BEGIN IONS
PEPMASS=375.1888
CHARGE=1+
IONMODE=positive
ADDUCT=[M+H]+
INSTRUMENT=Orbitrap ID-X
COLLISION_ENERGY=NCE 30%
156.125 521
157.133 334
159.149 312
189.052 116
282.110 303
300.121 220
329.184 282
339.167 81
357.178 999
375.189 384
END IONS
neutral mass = 374.1817
formula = C18H25F3N2O3
smiles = CC(O)CN1CCN(C(=O)C(C)(O)c2ccccc2C(F)(F)F)CC1C
